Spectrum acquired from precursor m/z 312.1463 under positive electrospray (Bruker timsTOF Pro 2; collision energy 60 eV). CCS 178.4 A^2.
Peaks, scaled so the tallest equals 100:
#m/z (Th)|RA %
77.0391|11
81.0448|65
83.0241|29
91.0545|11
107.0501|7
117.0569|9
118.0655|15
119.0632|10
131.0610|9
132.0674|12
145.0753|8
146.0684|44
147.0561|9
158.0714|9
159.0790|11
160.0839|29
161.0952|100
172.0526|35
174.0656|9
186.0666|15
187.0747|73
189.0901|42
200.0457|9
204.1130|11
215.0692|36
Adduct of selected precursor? [M+H]+. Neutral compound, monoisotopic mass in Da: 311.1382. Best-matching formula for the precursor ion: C16H18N5O2+. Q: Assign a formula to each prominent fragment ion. 215.0692 C11H9N3O2+, 186.0666 C10H8N3O+, 81.0448 C4H5N2+. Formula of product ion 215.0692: C11H9N3O2+. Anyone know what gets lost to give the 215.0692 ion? C5H9N2. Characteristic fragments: 77.0391 = phenyl. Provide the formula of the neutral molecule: C16H17N5O2. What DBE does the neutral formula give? 11. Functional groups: amide; methoxy; benzene ring; pyrazole. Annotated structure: COc1cccc(-c2cc(NC(=O)Cc3ccn[nH]3)n(C)n2)c1.
